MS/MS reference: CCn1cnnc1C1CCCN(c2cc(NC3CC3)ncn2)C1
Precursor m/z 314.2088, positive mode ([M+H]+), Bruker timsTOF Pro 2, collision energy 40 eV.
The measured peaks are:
121.0637 23 C6H7N3+
122.0716 27 C6H8N3+
136.0872 651 C7H10N3+
150.1029 36 C8H12N3+
164.1185 999 C9H14N3+
217.1453 74 C12H17N4+
244.1562 28
314.2093 62 C16H24N7+
CCS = 176.0
